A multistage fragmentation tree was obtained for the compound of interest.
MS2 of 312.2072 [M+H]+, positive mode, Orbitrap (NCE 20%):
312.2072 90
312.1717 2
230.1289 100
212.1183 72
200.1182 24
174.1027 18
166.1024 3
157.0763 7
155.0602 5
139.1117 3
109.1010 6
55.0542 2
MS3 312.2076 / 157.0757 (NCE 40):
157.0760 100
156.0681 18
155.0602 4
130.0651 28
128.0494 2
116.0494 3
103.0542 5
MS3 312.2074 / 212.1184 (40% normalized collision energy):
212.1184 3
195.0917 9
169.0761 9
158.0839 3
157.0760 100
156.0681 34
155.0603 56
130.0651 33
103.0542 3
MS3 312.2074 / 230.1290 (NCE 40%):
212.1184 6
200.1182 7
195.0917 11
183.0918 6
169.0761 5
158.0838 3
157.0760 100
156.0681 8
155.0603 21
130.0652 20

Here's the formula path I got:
C19H26N3O+, minus C9H17NO gives C10H9N2+
C19H26N3O+, minus C6H12O gives C13H14N3+
C19H26N3O+, minus C6H10 gives C13H16N3O+
1. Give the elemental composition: C19H25N3O
2. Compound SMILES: c1ccc(-n2ccnc2)c(CNC2CCOC3(CCCC3)C2)c1
